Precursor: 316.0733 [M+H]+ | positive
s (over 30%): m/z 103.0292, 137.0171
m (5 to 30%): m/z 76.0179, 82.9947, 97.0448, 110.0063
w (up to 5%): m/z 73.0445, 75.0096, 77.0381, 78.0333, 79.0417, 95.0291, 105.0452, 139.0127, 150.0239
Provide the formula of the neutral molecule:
C13H12F3N3OS
Determine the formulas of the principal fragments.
137.0171 C6H5N2S+, 97.0448 C6H6F+
Write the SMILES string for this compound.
CC(NC(=O)c1nc2cccnc2s1)(C1CC1)C(F)(F)F
Structure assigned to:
N-(2-cyclopropyl-1,1,1-trifluoropropan-2-yl)-[1,3]thiazolo[5,4-b]pyridine-2-carboxamide
Instrument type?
Bruker timsTOF Pro 2
Which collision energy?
60 eV
Collision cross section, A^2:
172.7
